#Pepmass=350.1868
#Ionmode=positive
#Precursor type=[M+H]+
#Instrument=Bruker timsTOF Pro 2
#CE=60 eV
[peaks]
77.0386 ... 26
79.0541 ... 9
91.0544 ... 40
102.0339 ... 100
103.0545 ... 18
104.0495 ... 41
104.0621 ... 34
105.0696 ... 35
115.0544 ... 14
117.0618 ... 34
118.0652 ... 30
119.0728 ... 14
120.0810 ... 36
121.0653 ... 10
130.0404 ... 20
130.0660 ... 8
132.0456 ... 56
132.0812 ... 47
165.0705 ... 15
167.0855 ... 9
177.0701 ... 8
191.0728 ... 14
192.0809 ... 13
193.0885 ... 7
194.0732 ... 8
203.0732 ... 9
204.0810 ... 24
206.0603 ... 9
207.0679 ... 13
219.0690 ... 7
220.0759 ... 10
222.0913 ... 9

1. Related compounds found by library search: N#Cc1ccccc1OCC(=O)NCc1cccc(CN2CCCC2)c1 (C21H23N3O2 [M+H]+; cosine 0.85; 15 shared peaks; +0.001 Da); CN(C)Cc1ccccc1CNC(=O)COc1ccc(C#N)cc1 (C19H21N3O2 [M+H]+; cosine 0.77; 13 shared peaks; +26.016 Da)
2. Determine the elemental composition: C21H23N3O2
3. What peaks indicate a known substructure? 91.0544 = benzyl/tropylium, 77.0386 = phenyl
4. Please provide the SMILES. N#Cc1cccc(OCC(=O)NCc2cccc(CN3CCCC3)c2)c1
5. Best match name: 2-(3-cyanophenoxy)-N-({3-[(pyrrolidin-1-yl)methyl]phenyl}methyl)acetamide
